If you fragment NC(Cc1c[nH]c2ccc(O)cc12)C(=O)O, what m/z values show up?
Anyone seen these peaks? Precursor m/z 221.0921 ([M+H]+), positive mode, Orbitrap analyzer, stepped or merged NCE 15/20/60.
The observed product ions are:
pico 106.0652 intens. 0.11 (C7H8N+)
pico 107.0492 intens. 0.04
pico 115.0543 intens. 0.06 (C9H7+)
pico 130.0653 intens. 0.05 (C9H8N+)
pico 131.0493 intens. 0.06 (C9H7O+)
pico 134.0602 intens. 0.39 (C8H8NO+)
pico 146.0603 intens. 0.05 (C9H8NO+)
pico 158.0604 intens. 0.07 (C10H8NO+)
pico 159.0682 intens. 0.11 (C10H9NO+)
pico 160.0759 intens. 0.06 (C10H10NO+)
pico 162.0551 intens. 0.33
pico 204.0658 intens. 1.00 (C11H10NO3+)
